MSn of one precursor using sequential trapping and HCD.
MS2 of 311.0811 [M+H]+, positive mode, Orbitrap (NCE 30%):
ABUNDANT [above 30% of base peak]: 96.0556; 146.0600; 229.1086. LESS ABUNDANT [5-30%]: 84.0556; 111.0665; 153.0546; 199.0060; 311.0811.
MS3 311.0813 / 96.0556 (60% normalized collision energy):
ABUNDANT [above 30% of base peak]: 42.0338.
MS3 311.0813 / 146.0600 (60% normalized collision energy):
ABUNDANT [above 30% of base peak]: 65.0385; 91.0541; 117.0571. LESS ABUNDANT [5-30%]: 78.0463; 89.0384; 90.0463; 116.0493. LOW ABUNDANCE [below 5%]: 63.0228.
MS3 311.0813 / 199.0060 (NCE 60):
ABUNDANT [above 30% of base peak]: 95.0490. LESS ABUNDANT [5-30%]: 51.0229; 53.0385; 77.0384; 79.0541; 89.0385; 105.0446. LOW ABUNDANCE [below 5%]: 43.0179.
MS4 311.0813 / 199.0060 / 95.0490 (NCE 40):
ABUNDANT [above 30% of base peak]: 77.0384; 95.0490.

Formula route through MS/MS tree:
C12H15N4O4S+, minus C8H9NO4S gives C4H6N3+
C12H15N4O4S+, minus C4H8N4 gives C8H7O4S+, minus C2O3S gives C6H7O+
Question: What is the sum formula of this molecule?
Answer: C12H14N4O4S
Question: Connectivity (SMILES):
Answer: n1ncn(C)c1CNS(=O)(=O)c1ccc(C(=O)O)c(C)c1
